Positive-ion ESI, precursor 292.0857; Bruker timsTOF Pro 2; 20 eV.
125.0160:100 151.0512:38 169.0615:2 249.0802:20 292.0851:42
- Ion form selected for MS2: [M+H]+
- Monoisotopic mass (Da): 291.0775
- What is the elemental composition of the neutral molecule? C14H14ClN3O2
- Can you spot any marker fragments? 125.0160 = chlorobenzyl
- Identify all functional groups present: amide, benzene ring, imidazole, aryl chloride
- Identify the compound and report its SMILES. O=C(NCc1ccc(Cl)cc1)c1cn2c(n1)COCC2
